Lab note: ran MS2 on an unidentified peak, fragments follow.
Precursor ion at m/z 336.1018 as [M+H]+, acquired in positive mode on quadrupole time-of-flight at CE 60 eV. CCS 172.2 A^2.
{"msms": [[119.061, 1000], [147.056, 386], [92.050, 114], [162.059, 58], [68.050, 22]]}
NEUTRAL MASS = 335.0940
FORMULA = C15H17N3O4S
SMILES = O=C(Cn1c(=O)[nH]c2ccccc21)N1CC2CCS(=O)(=O)C2C1
